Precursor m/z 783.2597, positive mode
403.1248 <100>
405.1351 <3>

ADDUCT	[2M+Na]+
FORMULA	C19H19F3N2O3
INSTRUMENT	Bruker timsTOF Pro 2
COLLISION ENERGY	20/40/60 eV combined
CCS	276.9
